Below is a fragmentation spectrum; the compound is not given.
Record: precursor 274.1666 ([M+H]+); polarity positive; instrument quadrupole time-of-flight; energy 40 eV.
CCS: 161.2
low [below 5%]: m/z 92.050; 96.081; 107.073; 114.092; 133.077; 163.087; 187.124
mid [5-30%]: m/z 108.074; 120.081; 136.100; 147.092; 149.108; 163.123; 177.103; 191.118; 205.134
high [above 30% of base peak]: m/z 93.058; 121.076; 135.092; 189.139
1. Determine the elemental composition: C14H19N5O
2. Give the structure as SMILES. Cc1cc(N2CCCC(O)(Cn3ccnn3)C2)ccn1
